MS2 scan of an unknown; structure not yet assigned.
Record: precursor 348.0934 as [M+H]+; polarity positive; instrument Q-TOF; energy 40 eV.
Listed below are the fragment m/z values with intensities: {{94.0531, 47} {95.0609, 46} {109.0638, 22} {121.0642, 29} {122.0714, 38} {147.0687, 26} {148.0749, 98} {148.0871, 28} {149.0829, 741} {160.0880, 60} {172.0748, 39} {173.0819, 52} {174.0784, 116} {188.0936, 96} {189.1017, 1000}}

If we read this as [M+H]+, the neutral should be 348.0934 - 1.0073 = 347.0861 Da.
86 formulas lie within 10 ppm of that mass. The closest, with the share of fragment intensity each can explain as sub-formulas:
C14H13N5O6 -1.3 ppm, 100%
C10H9F4N9O -1.4 ppm, 100%
C15H14FN5O2S +2.6 ppm, 100%
C12H13ClF3N7 -3.4 ppm, 100%
C15H17N5OS2 -3.8 ppm, 100%
C15H14FN5O2S and C14H13N5O6 explain the fragments about equally well. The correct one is C15H14FN5O2S (+2.6 ppm, RDBE 11).
My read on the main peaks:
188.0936 C9H10N5+, loss of C6H5FO2S
173.0819 C9H9N4+, loss of C6H6FNO2S
95.0609 C5H7N2+, loss of C10H8FN3O2S
Best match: n1nc(C)ccc1-n1nc(C)cc1NS(=O)(=O)c1ccc(F)cc1 [C15H14FN5O2S]
